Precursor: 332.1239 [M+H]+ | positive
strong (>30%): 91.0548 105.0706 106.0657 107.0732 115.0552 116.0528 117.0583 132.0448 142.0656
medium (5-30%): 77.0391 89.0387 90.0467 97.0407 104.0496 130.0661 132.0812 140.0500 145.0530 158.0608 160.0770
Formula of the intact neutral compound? C16H17N3O5
Main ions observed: 142.0656 C10H8N+; 132.0448 C8H6NO+; 117.0583 C8H7N+; 106.0657 C7H8N+; 91.0548 C7H7+
Known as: 2-methoxy-2-methyl-2-({3-[(2-oxo-1,2-dihydropyrimidin-1-yl)methyl]phenyl}carbamoyl)acetic acid
Canonical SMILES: COC(C)(C(=O)O)C(=O)Nc1cccc(Cn2cccnc2=O)c1
Instrument: Bruker timsTOF Pro 2
CE: 60 eV
CCS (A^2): 182.4
